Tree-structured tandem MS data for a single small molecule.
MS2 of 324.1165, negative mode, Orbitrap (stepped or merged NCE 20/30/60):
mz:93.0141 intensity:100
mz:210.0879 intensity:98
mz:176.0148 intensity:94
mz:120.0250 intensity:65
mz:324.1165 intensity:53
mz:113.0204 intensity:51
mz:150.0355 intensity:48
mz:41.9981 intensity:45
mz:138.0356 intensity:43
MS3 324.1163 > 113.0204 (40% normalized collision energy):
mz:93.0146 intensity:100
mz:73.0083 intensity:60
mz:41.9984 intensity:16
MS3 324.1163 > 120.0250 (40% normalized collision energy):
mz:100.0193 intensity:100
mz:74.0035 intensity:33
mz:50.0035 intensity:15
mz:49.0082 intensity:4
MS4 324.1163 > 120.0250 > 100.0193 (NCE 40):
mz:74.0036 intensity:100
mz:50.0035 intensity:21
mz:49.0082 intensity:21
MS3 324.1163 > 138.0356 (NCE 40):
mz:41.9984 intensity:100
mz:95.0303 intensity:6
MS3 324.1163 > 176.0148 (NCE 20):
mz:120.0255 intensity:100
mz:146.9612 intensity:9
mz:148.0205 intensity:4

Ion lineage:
C15H16F2N3O3- -(C9H13N3O3)-> C6H3F2-
C15H16F2N3O3- -(C8H13FN2O3)-> C7H3FN- -(FH)-> C7H2N-
C15H16F2N3O3- -(C8H11FN2O2)-> C7H5FNO-
C15H16F2N3O3- -(C6H13FN2O)-> C9H3FNO2-
{"adduct": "[M-H]-", "formula": "C15H17F2N3O3", "smiles": "CC1CN(C(=O)CNC(=O)c2ccc(F)cc2F)CC(=O)N1C"}
